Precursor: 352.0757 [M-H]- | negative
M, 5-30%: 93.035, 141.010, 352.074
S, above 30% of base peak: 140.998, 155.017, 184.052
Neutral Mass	353.0834
Candidate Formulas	C18H15N3O3S (-1.2 ppm), C19H8FN7 (+1.3 ppm), C13H18F2NO6P (-2.8 ppm), C10H19F3NO7P (-6.1 ppm), C10H22ClFNO7P (+6.6 ppm); 107 CHNOPSFCl formulas within 10 ppm
Formula	C18H15N3O3S
Groups	sulfone; benzene ring; furan; pyrimidine
Smiles	O=S(=O)(CCNc1ncnc2c1oc1ccccc12)c1ccccc1
Name	N-[2-(benzenesulfonyl)ethyl]-8-oxa-3,5-diazatricyclo[7.4.0.0,2,7]trideca-1(9),2(7),3,5,10,12-hexaen-6-amine
Instrument	Bruker timsTOF Pro 2
Collision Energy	20/40/60 eV combined
Ccs	183.8
